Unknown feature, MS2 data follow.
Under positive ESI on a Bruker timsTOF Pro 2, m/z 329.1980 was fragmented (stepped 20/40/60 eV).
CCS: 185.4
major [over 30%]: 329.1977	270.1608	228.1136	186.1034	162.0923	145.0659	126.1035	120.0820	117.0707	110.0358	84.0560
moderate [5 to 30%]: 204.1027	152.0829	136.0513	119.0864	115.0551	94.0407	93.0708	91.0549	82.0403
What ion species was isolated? [M+H]+. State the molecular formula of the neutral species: C18H24N4O2. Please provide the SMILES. CC(=O)NC(CC(=O)Nc1ccnn1C(C)C)c1ccc(C)cc1.
